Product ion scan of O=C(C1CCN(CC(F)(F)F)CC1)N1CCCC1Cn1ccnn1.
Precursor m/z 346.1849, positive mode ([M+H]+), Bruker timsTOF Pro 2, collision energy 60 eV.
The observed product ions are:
Product m/z      Intensity (%)    label
84.081           100              C5H10N+
107.073          31
110.021          59               C3H3F3N+
138.053          38               C5H7F3N+
164.068          31               C7H9F3N+
166.084          78               C7H11F3N+
176.069          94               C8H9F3N+
178.084          32               C8H11F3N+
